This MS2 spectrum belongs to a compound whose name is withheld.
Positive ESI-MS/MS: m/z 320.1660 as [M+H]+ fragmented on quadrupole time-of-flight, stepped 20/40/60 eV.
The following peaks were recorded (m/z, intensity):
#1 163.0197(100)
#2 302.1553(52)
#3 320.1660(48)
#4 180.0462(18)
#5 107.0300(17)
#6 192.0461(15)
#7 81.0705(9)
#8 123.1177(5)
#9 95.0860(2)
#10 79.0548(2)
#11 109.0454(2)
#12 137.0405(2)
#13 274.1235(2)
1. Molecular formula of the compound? C18H22FNO3
2. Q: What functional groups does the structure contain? amide; alcohol; benzene ring; furan; aryl fluoride
3. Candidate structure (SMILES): O=C(NCC1(CCO)CCCCC1)c1cc2cc(F)ccc2o1
